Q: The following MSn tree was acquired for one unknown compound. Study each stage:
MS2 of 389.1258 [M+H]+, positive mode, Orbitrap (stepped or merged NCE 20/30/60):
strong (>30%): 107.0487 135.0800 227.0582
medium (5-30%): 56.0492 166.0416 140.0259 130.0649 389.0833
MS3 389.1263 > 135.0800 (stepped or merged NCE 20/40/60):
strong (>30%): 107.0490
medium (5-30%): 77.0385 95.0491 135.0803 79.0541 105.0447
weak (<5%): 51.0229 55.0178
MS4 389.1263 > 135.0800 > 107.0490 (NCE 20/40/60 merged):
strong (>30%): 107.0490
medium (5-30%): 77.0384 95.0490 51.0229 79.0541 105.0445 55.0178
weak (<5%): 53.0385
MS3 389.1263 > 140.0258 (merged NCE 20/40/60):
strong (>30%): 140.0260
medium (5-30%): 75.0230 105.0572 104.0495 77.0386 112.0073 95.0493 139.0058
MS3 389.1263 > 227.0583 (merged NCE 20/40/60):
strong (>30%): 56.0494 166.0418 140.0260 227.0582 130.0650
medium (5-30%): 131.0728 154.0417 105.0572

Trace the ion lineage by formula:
C20H22ClN2O4+ -(C11H11ClN2O3)-> C9H11O+ -(C2H4)-> C7H7O+
C20H22ClN2O4+ -(C13H15NO4)-> C7H7ClN+
C20H22ClN2O4+ -(C10H10O2)-> C10H12ClN2O2+
{"formula": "C20H21ClN2O4", "smiles": "CCOc1ccc(CC(=O)NCC2CN(c3ccc(Cl)cc3)C(=O)O2)cc1"}
